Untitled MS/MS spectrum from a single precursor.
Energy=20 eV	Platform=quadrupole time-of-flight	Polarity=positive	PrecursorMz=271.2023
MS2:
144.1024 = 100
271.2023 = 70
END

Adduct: [M+H]+
Formula: C14H26N2O3
Smiles: COC1CC(CO)N(CC(=O)N2CCCCC2C)C1
Name: 2-[(2S,4R)-2-(hydroxymethyl)-4-methoxypyrrolidin-1-yl]-1-(2-methylpiperidin-1-yl)ethan-1-one
